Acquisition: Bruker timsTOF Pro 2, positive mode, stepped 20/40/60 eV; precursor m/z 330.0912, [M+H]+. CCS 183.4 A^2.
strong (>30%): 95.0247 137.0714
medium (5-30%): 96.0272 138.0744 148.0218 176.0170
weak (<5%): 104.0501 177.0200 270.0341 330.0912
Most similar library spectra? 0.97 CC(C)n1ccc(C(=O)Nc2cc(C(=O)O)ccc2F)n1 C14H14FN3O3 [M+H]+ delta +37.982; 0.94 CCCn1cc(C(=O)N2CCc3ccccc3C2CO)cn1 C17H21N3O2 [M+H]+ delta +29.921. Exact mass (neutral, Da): 329.0834. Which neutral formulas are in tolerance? C10H21Cl2N5OS (-1.4 ppm), C16H15N3O3S (+1.6 ppm), C9H15F3N5O3P (-7.7 ppm), C12H17ClN5O2P (+9.4 ppm), C9H16FN3O9 (-9.5 ppm); 69 CHNOPSFCl formulas within 10 ppm. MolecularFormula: C16H15N3O3S. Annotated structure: CC(C)n1ccc(C(=O)Nc2ccc3sc(C(=O)O)cc3c2)n1.
